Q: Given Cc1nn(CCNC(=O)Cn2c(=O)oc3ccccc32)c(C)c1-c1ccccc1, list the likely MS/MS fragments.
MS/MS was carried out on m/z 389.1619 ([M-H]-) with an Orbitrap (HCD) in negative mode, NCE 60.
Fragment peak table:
x=61.9878; h=29
x=92.0499; h=4
x=118.0292; h=7
x=120.0448; h=100
x=134.0240; h=4
x=148.0397; h=13
x=171.0919; h=20
